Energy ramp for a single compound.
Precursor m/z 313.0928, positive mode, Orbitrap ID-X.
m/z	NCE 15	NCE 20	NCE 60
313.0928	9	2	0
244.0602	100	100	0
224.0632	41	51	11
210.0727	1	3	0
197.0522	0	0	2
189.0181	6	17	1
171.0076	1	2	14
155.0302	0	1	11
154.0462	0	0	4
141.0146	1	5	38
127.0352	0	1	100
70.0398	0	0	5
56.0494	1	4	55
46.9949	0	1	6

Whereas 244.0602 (C11H12F2NOS+) is the most intense fragment under gentle conditions, 127.0352 (C7H5F2+) prevails under harsh ones.
1. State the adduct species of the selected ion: [M+H]+
2. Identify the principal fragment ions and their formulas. 244.0602 C11H12F2NOS+, 224.0632 C10H8F2N3O+, 155.0302 C8H5F2O+, 141.0146 C7H3F2O+, 127.0352 C7H5F2+
3. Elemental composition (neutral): C13H14F2N4OS
4. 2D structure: CC(C(N)=S)C(O)(Cn1cncn1)c1cc(F)ccc1F
